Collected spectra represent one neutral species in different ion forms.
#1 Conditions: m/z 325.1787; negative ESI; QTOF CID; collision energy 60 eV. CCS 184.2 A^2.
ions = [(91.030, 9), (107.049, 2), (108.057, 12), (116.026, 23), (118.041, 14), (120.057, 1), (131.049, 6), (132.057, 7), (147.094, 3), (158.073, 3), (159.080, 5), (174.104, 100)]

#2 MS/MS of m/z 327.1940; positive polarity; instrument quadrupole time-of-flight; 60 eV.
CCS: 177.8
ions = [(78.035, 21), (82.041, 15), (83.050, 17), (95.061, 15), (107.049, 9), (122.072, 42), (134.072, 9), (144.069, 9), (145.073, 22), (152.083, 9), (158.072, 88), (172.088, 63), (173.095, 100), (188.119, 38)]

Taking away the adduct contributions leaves 326.1860 from 325.1787 as [M-H]-; 326.1867 from 327.1940 as [M+H]+.
Best-fit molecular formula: C17H22N6O. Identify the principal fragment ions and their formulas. from the [M-H]- precursor, 174.104 C10H12N3-, 118.041 C6H4N3-, 116.026 C6H2N3-, 108.057 C5H6N3-, 91.030 C5H3N2-. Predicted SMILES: CC(C)(C)c1ccc(C#N)c(NCC2CCOC2c2ncn[nH]2)n1.
